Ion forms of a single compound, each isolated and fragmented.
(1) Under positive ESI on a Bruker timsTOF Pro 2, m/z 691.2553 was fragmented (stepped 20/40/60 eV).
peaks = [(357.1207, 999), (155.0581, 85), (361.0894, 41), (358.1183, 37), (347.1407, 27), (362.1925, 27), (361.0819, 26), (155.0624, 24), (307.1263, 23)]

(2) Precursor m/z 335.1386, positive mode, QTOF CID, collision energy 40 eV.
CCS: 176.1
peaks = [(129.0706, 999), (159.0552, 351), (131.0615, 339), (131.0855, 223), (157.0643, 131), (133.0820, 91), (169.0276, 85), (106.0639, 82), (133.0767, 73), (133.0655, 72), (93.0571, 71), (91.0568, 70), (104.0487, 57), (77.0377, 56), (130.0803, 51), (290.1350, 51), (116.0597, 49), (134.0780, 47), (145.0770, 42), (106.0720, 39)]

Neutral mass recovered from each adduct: 334.1330 from 691.2553 as [2M+Na]+; 334.1313 from 335.1386 as [M+H]+.
Formula	C20H18N2O3
Fragments	from the [2M+Na]+ precursor, 357.1207 C20H18N2NaO3+; 155.0581 C8H8N2Na+
Smiles	N#CCc1ccc(NC(=O)CC2(C(=O)O)Cc3ccccc3C2)cc1
